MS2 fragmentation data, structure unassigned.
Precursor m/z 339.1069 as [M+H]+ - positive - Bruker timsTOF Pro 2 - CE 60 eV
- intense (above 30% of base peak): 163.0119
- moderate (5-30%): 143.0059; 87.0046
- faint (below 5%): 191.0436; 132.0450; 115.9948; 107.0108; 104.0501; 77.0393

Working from [M+H]+: M = 339.1069 - 1.0073 = 338.0996 Da.
Accurate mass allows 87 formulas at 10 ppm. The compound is C15H13F3N4O2 (+1.7 ppm, 10 rings plus double bonds).
The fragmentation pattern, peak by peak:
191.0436 C7H6F3N2O+, loss of C8H8N2O
163.0119 C5H2F3N2O+, loss of C10H12N2O
Output: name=N-[(1,3-benzoxazol-2-yl)methyl]-1-ethyl-3-(trifluoromethyl)-1H-pyrazole-4-carboxamide; formula=C15H13F3N4O2; smiles=c1cccc2oc(CNC(=O)c3cn(CC)nc3C(F)(F)F)nc12
